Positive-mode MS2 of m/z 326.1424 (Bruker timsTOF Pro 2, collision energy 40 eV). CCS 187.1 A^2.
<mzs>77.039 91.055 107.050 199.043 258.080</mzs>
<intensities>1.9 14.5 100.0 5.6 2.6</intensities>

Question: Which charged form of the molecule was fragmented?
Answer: [M+H]+
Question: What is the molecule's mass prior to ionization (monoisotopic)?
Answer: 325.1348
Question: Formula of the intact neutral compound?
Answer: C16H23NO4S
Question: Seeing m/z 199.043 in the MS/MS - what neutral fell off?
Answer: C7H13NO
Question: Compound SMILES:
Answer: O=S(=O)(CCO)c1ccc(CNC2COC3(CCC3)C2)cc1
